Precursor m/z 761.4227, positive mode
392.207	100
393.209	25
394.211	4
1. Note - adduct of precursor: [2M+Na]+
2. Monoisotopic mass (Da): 369.2165
3. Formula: C20H27N5O2
4. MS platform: Bruker timsTOF Pro 2
5. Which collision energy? 40 eV
6. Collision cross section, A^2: 286.1
